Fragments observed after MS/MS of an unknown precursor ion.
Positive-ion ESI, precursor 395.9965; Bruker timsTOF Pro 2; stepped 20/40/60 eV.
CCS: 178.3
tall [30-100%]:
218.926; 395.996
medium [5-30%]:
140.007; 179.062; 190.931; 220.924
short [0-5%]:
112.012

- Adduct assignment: [M+H]+
- Which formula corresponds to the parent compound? C16H9BrF3N3O
- Compound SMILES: c1(C(=O)Nc2ccnn2-c2cccc(F)c2)c(F)cc(Br)cc1F
